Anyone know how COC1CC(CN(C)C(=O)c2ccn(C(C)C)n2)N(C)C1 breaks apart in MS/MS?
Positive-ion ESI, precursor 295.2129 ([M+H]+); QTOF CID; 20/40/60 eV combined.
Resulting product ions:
- LARGE (above 30% of base peak): 295.213, 128.107
- MEDIUM (5-30%): 137.071, 96.081, 95.024, 94.066, 82.065, 81.057
- SMALL (below 5%): 263.187, 85.065, 80.050, 68.050
Ion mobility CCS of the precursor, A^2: 169.8
